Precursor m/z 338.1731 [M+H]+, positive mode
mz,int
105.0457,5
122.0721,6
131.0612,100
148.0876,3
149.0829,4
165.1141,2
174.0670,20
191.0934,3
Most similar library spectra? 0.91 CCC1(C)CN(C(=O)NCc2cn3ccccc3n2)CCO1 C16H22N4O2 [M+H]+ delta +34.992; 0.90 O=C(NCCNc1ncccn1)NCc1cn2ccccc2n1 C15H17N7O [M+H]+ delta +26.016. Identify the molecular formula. C17H19N7O. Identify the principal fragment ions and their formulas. 174.0670 C9H8N3O+; 149.0829 C7H9N4+; 131.0612 C8H7N2+; 122.0721 C6H8N3+; 105.0457 C6H5N2+. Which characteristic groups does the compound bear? urea; pyridine; piperazine; imidazole; pyrimidine. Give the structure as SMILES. O=C(NCc1cn2ccccc2n1)N1CCN(c2ncccn2)CC1. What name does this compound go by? N-({imidazo[1,2-a]pyridin-2-yl}methyl)-4-(pyrimidin-2-yl)piperazine-1-carboxamide. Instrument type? Bruker timsTOF Pro 2. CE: 40 eV. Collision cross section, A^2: 186.3.
